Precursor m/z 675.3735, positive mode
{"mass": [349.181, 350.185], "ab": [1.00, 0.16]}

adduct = [2M+Na]+
formula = C16H24F2N4O
instrument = Bruker timsTOF Pro 2
collision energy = 20 eV
ccs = 250.4
